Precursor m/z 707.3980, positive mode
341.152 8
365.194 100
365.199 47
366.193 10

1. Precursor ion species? [2M+Na]+
2. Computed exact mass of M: 342.2056
3. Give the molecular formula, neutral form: C19H26N4O2
4. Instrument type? Bruker timsTOF Pro 2
5. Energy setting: 40 eV
6. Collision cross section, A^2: 273.4
